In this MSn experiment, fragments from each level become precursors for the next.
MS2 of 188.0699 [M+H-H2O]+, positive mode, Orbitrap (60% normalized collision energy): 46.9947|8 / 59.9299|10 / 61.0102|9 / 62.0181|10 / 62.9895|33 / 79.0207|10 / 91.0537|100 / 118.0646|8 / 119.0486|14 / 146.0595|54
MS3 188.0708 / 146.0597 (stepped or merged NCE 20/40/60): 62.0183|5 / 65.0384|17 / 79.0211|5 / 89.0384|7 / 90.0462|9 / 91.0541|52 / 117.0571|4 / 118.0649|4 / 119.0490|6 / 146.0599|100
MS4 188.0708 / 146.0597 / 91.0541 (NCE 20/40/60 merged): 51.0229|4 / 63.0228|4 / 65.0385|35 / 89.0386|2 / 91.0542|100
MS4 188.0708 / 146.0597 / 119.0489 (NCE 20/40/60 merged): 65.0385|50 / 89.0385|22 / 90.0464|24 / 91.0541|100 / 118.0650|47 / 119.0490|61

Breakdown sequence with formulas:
C11H10NO2+, minus C2H2O gives C9H8NO+, minus C2HNO gives C7H7+
C11H10NO2+, minus C2H2O gives C9H8NO+, minus CHN gives C8H7O+
1. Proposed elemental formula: C11H11NO3
2. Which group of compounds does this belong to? Isoindoles and derivatives
3. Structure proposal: O=C(O)CCN1Cc2ccccc2C1=O
